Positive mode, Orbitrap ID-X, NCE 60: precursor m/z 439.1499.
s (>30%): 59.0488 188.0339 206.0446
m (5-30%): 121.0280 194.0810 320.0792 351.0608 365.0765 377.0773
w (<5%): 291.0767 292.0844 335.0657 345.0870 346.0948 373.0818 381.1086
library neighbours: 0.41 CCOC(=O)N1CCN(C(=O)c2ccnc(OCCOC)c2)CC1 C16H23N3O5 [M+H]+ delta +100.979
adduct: [M+H]+
formula: C23H22N2O7
smiles: COCCn1c(-c2cc(OC)c(OC)c(OC)c2)nc2oc3ccccc3c(=O)c2c1=O
